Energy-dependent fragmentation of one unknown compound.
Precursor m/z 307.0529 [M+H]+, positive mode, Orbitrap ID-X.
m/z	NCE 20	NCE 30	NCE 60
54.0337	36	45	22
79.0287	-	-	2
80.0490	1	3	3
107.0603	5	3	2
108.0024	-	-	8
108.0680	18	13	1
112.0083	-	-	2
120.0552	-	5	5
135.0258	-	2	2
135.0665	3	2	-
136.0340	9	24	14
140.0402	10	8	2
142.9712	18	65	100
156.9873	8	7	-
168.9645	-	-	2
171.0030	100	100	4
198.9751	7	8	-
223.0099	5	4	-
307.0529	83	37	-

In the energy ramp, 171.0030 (C8H8ClS+) starts as the base peak and 142.9712 (C6H4ClS+) ends as it.
fragments	171.0030 C8H8ClS+, 142.9712 C6H4ClS+, 136.0340 C8H8S+
formula	C12H11ClN6S
smiles	c12ccc(NCCSc3ccc(Cl)cc3)nn1nnn2
